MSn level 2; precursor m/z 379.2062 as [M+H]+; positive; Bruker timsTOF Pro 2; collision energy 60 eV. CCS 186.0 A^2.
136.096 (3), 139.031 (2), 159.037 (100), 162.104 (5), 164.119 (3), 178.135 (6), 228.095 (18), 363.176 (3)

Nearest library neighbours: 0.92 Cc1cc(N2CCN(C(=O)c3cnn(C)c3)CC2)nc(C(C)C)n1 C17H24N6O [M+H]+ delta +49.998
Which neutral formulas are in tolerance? C18H24F2N6O (+2.5 ppm), C17H34N2O3S2 (-5.7 ppm), C15H30F4N2O2S (+6.6 ppm), C12H29ClF2N6O3 (+8.3 ppm), C17H32Cl2N4O (+9.5 ppm); 56 CHNOPSFCl formulas within 10 ppm
Neutral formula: C18H24F2N6O
Anyone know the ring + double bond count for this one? 9
Which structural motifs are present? amide, piperazine, pyrazole, pyrimidine
Annotated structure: Cc1cc(N2CCN(C(=O)c3cnn(C)c3C(F)F)CC2)nc(C(C)C)n1
